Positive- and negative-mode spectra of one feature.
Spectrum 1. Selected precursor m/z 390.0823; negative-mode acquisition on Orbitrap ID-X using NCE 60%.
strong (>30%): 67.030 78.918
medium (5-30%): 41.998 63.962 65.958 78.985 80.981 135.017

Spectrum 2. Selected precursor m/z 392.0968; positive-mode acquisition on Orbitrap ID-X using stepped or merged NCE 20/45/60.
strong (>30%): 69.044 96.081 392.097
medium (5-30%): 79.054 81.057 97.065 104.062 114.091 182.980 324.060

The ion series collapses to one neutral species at 391.0896 from 390.0823 as [M-H]-, 391.0895 from 392.0968 as [M+H]+.
formula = C18H22BrN3O2
fragments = from the [M-H]- precursor, 78.918 Br-, 67.030 C3H3N2-, 41.998 CNO-
smiles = O=C(CCc1cccc(Br)c1)NC1CC(Cn2ccnc2)CC1O
